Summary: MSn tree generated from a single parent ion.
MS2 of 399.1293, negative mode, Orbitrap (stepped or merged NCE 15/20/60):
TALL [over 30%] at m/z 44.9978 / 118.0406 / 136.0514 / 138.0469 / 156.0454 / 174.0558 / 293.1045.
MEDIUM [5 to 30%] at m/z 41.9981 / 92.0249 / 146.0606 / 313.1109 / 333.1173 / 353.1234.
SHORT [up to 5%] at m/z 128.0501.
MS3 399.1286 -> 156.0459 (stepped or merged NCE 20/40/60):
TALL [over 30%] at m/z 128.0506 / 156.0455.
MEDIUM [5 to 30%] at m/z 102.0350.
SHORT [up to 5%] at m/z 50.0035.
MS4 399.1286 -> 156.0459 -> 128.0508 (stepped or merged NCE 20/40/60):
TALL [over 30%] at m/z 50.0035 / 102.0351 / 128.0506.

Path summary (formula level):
C17H18F3N4O4- -(C7H12F3N3O3)-> C10H6NO- -(CO)-> C9H6N-
{"adduct": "[M+HCOO]-", "formula": "C16H17F3N4O2", "smiles": "O=C(NCc1nccn1CC(F)(F)F)NC1c2ccccc2CC1O"}
